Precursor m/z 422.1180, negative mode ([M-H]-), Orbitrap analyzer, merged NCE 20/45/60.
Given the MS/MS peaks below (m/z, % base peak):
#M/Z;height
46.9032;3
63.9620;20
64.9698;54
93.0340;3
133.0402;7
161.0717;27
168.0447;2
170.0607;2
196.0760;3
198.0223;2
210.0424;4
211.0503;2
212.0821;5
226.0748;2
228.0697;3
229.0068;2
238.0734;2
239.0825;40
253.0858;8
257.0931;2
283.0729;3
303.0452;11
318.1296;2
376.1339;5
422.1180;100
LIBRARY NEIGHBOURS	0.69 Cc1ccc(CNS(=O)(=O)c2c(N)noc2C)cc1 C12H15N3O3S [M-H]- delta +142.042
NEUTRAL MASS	423.1253
FORMULA	C22H21N3O4S
FRAGMENTS	239.0825 C14H11N2O2-, 133.0402 C7H5N2O-, 64.9698 HO2S-, 63.9620 O2S-
SMILES	CCN1C(=O)c2cc(S(=O)(=O)NCc3cccc(C)c3)ccc2Oc2cccnc21
